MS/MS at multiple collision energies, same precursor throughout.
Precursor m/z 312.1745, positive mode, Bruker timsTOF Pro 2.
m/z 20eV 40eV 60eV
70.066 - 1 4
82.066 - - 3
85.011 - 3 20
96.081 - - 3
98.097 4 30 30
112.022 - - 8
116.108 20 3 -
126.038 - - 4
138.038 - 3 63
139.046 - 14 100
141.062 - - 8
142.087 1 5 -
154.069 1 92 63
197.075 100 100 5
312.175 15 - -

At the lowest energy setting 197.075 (C9H13N2OS+) is the base peak; at the highest, 139.046 (C7H9NS+) is.
Adduct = [M+H]+
Fragments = 197.075 C9H13N2OS+, 154.069 C8H12NS+, 139.046 C7H9NS+, 138.038 C7H8NS+, 116.108 C6H14NO+, 98.097 C6H12N+
Formula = C15H25N3O2S
Smiles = CC(C)c1nc(CCNC(=O)N2CCCC(C)(O)C2)cs1
